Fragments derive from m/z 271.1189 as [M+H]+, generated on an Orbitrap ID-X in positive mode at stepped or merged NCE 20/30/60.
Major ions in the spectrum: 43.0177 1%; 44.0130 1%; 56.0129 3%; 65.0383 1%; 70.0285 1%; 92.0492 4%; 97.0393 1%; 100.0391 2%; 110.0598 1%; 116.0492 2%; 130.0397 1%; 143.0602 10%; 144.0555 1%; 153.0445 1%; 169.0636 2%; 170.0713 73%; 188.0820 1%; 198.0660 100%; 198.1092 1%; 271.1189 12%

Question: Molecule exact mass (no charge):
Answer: 270.1117
Question: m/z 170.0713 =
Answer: C10H8N3+
Question: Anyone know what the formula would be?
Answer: C14H14N4O2
Question: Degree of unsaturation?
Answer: 10
Question: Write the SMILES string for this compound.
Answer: O=C(c1cccc(Nc2ncccn2)c1)N1CC(O)C1
